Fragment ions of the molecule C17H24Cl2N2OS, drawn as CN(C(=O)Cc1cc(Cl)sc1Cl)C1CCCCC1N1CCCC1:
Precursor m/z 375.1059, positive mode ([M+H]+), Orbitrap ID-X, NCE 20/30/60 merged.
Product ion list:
M/Z        abundance
58.0287    3
70.0651    4
79.0542    5
81.0698    30
112.1120   49
130.9718   13
164.9330   20
223.9698   15
304.0324   100
375.1064   29
